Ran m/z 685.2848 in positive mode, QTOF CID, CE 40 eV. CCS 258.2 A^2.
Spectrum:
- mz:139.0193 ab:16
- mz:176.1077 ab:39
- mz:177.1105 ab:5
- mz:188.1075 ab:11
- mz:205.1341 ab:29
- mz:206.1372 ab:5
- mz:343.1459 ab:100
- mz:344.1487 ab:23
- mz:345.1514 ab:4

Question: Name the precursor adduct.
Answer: [2M+H]+
Question: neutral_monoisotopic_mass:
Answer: 342.1380
Question: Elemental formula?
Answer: C19H19FN2O3
Question: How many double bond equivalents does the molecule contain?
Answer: 11
Question: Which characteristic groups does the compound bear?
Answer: amide; lactam; phenol; benzene ring; aryl fluoride
Question: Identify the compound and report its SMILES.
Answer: CN1C(=O)CC(CNC(=O)c2ccc(O)cc2F)C1c1ccccc1
